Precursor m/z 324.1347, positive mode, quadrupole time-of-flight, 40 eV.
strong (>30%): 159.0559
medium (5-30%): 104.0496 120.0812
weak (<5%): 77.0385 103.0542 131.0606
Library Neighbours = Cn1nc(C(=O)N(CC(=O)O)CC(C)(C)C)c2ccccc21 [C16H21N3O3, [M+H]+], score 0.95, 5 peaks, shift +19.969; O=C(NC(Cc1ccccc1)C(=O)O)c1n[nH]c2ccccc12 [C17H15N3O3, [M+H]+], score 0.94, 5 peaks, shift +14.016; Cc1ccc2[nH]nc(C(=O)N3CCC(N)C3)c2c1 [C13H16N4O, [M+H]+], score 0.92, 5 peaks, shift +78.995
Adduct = [M+H]+
Neutral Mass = 323.1270
Formula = C18H17N3O3
Fragments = 159.0559 C9H7N2O+; 131.0606 C8H7N2+; 120.0812 C8H10N+
Groups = carboxylic acid, amide, benzene ring, pyrazole
Smiles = Cc1ccc2[nH]nc(C(=O)NC(Cc3ccccc3)C(=O)O)c2c1
Name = (2S)-2-[(5-methyl-1H-indazol-3-yl)formamido]-3-phenylpropanoic acid
